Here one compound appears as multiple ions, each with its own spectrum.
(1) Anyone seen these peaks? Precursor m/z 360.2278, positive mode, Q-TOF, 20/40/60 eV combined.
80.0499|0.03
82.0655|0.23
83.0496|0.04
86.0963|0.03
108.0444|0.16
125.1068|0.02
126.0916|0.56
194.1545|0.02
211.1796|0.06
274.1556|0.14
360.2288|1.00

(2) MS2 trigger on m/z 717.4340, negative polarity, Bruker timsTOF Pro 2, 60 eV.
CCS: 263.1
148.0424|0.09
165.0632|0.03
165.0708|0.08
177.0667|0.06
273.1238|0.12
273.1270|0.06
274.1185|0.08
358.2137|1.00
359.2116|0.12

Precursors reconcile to 359.2205 from 360.2278 as [M+H]+, 359.2206 from 717.4340 as [2M-H]-.
Anyone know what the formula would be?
C20H29N3O3
For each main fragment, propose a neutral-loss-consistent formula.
from the [2M-H]- precursor, 358.2137 C20H28N3O3-; 274.1185 C14H16N3O3-; 273.1238 C15H17N2O3-; 177.0667 C9H9N2O2-; 148.0424 C8H6NO2-
Structure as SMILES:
O=C(CC1CCN(C(=O)CCc2ccc(=O)[nH]c2)CC1)NC1CCCC1
Compound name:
N-cyclopentyl-2-{1-[3-(6-oxo-1,6-dihydropyridin-3-yl)propanoyl]piperidin-4-yl}acetamide
